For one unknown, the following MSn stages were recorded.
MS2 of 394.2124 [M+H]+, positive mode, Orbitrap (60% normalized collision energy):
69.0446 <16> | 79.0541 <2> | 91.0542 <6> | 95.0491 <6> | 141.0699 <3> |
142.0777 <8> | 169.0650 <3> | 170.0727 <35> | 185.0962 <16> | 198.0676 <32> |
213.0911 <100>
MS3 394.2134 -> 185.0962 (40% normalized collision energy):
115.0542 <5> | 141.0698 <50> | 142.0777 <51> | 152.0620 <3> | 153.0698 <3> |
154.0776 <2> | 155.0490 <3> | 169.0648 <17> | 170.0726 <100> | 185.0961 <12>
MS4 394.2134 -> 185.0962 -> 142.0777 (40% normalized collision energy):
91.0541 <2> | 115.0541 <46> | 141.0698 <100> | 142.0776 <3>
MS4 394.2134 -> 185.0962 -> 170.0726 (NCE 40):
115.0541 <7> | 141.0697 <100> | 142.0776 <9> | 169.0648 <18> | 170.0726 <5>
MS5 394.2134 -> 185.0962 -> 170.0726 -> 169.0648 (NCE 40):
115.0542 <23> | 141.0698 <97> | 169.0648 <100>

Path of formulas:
C23H28N3O3+ -(C10H15N3O2)-> C13H13O+ -(C2H3O)-> C11H10+
C23H28N3O3+ -(C10H15N3O2)-> C13H13O+ -(CH3)-> C12H10O+ -(H)-> C12H9O+
What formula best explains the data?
C23H27N3O3
Molecular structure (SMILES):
COc1ccccc1Oc1ccc(CNC2CC(Cn3ccnc3)CC2O)cc1
